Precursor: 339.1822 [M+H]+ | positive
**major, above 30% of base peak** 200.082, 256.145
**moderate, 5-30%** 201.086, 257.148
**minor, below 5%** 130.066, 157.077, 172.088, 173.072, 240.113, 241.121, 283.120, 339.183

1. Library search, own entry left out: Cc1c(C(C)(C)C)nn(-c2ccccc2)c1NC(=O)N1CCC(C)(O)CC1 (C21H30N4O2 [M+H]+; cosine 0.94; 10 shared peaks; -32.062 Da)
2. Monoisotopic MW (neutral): 338.1743
3. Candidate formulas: C19H22N4O2 (+1.9 ppm), C17H27N2O3P (-3.0 ppm), C16H32ClO3P (-8.4 ppm), C15H18N10 (+9.9 ppm); 39 CHNOPSFCl formulas within 10 ppm
4. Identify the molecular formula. C19H22N4O2
5. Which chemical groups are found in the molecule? amide, benzene ring, pyrazole
6. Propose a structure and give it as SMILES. Cc1cc(C(=O)Nc2c(C)c(C(C)(C)C)nn2-c2ccccc2)no1
7. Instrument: Bruker timsTOF Pro 2
8. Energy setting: 40 eV
9. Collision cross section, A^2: 186.6
